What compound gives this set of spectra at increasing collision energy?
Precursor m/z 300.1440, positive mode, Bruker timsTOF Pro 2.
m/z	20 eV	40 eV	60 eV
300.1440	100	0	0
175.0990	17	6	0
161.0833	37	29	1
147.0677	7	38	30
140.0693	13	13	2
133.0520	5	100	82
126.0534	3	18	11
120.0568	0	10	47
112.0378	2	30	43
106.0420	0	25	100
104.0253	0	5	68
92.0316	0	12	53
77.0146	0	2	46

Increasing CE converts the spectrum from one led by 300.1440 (C13H17F3N5+) to one led by 106.0420 (C5H4N3+).
adduct: [M+H]+
formula: C13H16F3N5
smiles: CC1CN(CC(F)(F)F)CCN(c2cnc(C#N)cn2)C1
name: 5-[6-methyl-4-(2,2,2-trifluoroethyl)-1,4-diazepan-1-yl]pyrazine-2-carbonitrile
